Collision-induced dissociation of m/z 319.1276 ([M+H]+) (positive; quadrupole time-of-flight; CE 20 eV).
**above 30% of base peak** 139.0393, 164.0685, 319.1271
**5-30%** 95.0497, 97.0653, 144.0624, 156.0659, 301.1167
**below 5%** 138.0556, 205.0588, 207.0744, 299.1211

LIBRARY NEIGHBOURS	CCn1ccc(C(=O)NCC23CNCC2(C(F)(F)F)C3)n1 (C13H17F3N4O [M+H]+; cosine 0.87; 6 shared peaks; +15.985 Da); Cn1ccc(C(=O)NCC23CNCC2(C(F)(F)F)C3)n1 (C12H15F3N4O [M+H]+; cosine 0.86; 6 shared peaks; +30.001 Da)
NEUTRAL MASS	318.1191
FORMULA	C14H17F3N2O3
FRAGMENTS	164.0685 C7H9F3N+; 156.0659 C7H10NO3+; 139.0393 C7H7O3+
GROUPS	amide, alcohol, secondary amine, piperidine, pyrrolidine, furan, trifluoromethyl
SMILES	Cc1cc(CO)oc1C(=O)NCC12CNCC1(C(F)(F)F)C2
